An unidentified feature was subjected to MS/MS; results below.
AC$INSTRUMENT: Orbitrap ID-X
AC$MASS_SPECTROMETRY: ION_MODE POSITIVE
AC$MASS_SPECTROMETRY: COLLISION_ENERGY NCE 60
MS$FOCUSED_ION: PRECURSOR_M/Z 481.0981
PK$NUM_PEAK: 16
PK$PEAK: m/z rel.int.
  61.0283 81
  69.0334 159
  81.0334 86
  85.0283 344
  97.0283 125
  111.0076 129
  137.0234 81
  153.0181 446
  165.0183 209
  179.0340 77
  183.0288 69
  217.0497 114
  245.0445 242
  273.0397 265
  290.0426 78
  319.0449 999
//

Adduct [M+H]+ -> M = 481.0981 - 1.0073 = 480.0908 Da
At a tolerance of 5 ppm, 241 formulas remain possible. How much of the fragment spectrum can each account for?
C17H17ClN8O7 -0.1 ppm, 100%
C16H17N8O8P +0.3 ppm, 100%
C21H20O13 +0.9 ppm, 100%
Coverage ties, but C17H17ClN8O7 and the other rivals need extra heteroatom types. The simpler C21H20O13 is right (+0.9 ppm; RDBE 12).
My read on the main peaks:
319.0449 C15H11O8+, loss of an anhydrohexose (C6H10O5)
273.0397 C14H9O6+, loss of C7H12O7
165.0183 C8H5O4+, loss of C13H16O9
153.0181 C7H5O4+, loss of C14H16O9; flavonoid A-ring RDA ion (1,3A+)
111.0076 C5H3O3+, loss of C16H18O10
85.0283 C4H5O2+, loss of C17H16O11
69.0334 C4H5O+, loss of C17H16O12
So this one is myricetin-3-O-hexoside, C21H20O13, with SMILES O=c1c(OC2OC(CO)C(O)C(O)C2O)c(-c2cc(O)c(O)c(O)c2)oc2cc(O)cc(O)c12.
State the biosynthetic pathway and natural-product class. Shikimates and Phenylpropanoids; Flavonoids
